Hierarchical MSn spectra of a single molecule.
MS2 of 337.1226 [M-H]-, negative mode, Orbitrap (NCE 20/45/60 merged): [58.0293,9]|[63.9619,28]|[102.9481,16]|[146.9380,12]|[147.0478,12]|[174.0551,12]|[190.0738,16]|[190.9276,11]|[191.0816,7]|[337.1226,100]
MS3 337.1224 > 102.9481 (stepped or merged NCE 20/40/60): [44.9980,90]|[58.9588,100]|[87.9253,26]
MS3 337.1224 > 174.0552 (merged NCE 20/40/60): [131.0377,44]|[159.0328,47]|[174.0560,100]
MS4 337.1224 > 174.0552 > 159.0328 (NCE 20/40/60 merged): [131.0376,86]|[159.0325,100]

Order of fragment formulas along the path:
C16H21N2O4S- -(C6H13NO2S)-> C10H8NO2- -(CH3)-> C9H5NO2-
{"formula": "C16H22N2O4S", "smiles": "c12ccc(NS(=O)(=O)C3CCCCC3)cc1C(=O)N(C)CCO2"}
